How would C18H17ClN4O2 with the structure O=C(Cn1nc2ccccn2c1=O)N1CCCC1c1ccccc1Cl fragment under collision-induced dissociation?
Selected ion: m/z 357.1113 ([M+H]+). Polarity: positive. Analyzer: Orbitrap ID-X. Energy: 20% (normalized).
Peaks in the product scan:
- small peaks (up to 5%): 166.005 [C8H5ClNO+]; 213.058; 125.015 [C7H6Cl+]; 245.048; 202.042 [C12H9ClN+]; 209.084; 121.040
- mid-size peaks (5 to 30%): 95.060; 145.097; 176.046 [C8H6N3O2+]; 193.072 [C8H9N4O2+]; 182.073 [C10H13ClN+]; 205.072 [C9H9N4O2+]; 263.058; 133.040 [C7H5N2O+]; 70.065 [C4H8N+]
- big peaks (over 30%): 357.111 [C18H18ClN4O2+]; 148.051 [C7H6N3O+]; 165.047 [C10H10Cl+]
